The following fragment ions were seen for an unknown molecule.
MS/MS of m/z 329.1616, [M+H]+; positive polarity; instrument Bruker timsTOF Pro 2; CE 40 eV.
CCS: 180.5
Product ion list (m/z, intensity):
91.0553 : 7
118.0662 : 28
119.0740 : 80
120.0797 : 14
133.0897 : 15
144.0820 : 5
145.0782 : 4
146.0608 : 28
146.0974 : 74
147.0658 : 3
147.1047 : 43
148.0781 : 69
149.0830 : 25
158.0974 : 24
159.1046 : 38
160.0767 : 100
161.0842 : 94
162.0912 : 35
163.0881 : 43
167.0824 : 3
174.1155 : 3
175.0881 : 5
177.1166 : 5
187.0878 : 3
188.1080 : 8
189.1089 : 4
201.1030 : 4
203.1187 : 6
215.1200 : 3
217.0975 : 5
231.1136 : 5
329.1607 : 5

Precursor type [M+H]+; M(neutral) = 329.1616 - 1.0073 = 328.1543 Da.
Against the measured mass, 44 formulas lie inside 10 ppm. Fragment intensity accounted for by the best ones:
C14H21FN4O4 -1.1 ppm, 97%
C17H20N4O3 +2.4 ppm, 99%
C10H17FN10O2 +7.1 ppm, 98%
C14H24N4O3S -7.9 ppm, 98%
C12H18F2N8O -8.7 ppm, 98%
The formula C17H20N4O3 best accounts for the observed fragments, at +2.4 ppm and RDBE 10.
Explained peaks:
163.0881 C9H11N2O+, loss of C8H10N2O2
160.0767 C10H10NO+, loss of C7H11N3O2
148.0781 C9H10NO+, loss of C8H11N3O2
146.0608 C9H8NO+, loss of C8H13N3O2
119.0740 C8H9N+, loss of C9H12N3O3
The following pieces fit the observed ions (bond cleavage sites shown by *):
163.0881 *NC(=O)c1ccnc(C2CC2)c1
148.0781 *C(=O)c1ccnc(C2CC2)c1
146.0608 *C(=O)c1ccnc(C2CC2)c1
119.0740 *c1ccnc(C2CC2)c1
Identified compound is 2-cyclopropyl-N-[(3S,4S)-4-[(1-methyl-1H-pyrazol-4-yl)oxy]oxolan-3-yl]pyridine-4-carboxamide; C17H20N4O3; C1(Oc2cnn(C)c2)COCC1NC(=O)c1ccnc(C2CC2)c1
